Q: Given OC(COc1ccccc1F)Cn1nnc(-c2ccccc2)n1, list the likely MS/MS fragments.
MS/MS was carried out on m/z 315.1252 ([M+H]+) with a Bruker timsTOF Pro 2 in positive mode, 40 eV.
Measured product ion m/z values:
# dominant, > 30 %
90.0464, 91.0541 [C7H7+], 104.0496, 119.0608, 147.0668 [C7H7N4+]
# intermediate, 5–30 %
97.0449 [C6H6F+], 113.0399 [C6H6FO+], 125.0399 [C7H6FO+]
Collision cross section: 169.6
